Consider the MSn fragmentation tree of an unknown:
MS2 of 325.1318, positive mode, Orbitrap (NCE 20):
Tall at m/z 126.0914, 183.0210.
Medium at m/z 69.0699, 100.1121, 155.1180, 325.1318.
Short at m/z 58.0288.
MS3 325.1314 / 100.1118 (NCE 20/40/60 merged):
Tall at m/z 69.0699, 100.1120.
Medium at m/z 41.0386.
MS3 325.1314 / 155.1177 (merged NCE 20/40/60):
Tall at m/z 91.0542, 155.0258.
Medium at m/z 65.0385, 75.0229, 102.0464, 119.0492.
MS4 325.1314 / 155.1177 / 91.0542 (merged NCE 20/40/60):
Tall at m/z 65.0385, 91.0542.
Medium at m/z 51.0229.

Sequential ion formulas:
C16H22ClN2O3+, minus C10H8ClNO3 gives C6H14N+
C16H22ClN2O3+, minus C8H7ClO2 gives C8H15N2O+, minus CH8N2O gives C7H7+
1. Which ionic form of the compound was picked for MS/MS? [M+H]+
2. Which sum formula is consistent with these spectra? C16H21ClN2O3
3. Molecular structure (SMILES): O1CCOc2cc(CNC(=O)N(C)C3CCCC3)cc(Cl)c21
